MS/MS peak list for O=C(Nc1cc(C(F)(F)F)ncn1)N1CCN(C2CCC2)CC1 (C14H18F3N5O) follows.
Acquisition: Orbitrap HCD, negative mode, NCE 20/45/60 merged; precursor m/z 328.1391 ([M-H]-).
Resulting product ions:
(328.1390,1.00)
(300.1072,0.50)
(188.0070,0.16)
(162.0278,0.31)
(41.9981,0.08)
